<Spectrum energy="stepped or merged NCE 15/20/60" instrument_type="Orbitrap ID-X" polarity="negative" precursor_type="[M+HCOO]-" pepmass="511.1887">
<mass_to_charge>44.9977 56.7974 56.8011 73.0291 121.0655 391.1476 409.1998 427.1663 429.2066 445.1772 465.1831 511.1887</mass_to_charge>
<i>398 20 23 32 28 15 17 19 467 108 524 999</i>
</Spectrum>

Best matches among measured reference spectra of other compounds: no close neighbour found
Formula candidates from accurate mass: C12H35N8O5PS2 (-1.0 ppm), C28H31ClO4 (-1.3 ppm), C23H31ClF4O3 (+1.5 ppm), C25H32ClFO5 (-3.7 ppm), C26H30N2O4S (-4.6 ppm); 123 CHNOPSFCl formulas within 5 ppm
Which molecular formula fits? C25H32ClFO5
Note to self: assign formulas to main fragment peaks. 465.1831 C25H31ClFO5-; 445.1772 C25H30ClO5-; 429.2066 C25H30FO5-; 73.0291 C3H5O2-; 44.9977 CHO2-
Compound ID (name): Clobetasol propionate
Assigned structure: C(=O)(CC)OC1(C(=O)CCl)C(C)CC2C3CCC4=CC(=O)C=CC4(C)C3(F)C(O)CC21C
